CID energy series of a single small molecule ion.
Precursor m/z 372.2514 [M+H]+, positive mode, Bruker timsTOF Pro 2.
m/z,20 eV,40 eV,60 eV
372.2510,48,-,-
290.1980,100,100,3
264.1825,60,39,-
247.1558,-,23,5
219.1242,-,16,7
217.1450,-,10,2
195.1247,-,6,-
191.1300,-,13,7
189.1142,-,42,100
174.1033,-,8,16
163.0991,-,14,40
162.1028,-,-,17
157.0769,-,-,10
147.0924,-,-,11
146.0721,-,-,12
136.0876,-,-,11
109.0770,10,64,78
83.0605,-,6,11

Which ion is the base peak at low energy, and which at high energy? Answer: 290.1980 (C15H24N5O+) and 189.1142 (C10H13N4+), respectively.
Q: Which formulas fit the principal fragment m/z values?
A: 290.1980 C15H24N5O+; 264.1825 C13H22N5O+; 247.1558 C13H19N4O+; 219.1242 C11H15N4O+; 217.1450 C12H17N4+; 191.1300 C10H15N4+; 189.1142 C10H13N4+; 174.1033 C10H12N3+
Q: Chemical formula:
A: C19H29N7O
Q: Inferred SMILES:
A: Cc1nc(C(=O)N(C)C)nc(N2CCC(NC(C)c3nccn3C)C2)c1C
